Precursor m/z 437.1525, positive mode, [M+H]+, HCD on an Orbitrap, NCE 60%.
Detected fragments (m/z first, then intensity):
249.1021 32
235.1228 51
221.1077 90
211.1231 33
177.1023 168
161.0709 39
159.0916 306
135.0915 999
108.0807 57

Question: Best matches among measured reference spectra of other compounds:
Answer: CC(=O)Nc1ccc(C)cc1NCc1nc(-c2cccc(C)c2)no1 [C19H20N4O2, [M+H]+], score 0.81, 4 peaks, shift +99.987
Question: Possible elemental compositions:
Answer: C24H24N2O4S (-1.0 ppm), C17H30ClN4O3PS (-2.9 ppm), C15H24F4N2O8 (-3.8 ppm), C16H24Cl2F2N8 (-3.9 ppm), C17H31Cl2FO7 (+4.9 ppm); 125 CHNOPSFCl formulas within 5 ppm
Question: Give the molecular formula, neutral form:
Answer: C24H24N2O4S
Question: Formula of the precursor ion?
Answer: C24H25N2O4S+
Question: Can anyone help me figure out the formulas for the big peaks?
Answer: 221.1077 C15H13N2+; 177.1023 C10H13N2O+; 159.0916 C10H11N2+; 135.0915 C8H11N2+; 108.0807 C7H10N+
Question: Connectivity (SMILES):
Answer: CC(=O)Nc1ccc(C)cc1N(CC(=O)c1ccccc1)S(=O)(=O)c1ccc(C)cc1
